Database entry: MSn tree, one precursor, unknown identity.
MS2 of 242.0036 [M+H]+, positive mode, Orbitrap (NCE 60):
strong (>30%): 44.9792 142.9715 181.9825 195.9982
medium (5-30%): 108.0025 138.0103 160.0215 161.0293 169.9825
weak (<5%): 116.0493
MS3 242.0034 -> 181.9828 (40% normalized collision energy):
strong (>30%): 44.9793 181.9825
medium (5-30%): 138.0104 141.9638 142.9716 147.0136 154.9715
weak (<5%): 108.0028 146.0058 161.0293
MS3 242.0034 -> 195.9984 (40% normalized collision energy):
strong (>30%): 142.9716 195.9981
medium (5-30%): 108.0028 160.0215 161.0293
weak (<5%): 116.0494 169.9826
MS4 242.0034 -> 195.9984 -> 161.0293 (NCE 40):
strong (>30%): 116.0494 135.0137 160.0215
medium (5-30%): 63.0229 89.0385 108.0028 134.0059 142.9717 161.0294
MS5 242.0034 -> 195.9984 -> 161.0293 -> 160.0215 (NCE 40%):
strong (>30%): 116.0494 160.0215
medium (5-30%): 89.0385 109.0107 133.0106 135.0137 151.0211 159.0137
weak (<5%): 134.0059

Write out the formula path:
C10H9ClNO2S+ -(C2H4O2)-> C8H5ClNS+
C10H9ClNO2S+ -(CH2O2)-> C9H7ClNS+ -(Cl)-> C9H7NS+ -(H)-> C9H6NS+
Which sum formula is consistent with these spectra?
C10H8ClNO2S
Give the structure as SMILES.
O=C(O)CCc1nc2cc(Cl)ccc2s1
What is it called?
3-(5-chloro-1,3-benzothiazol-2-yl)propanoic acid
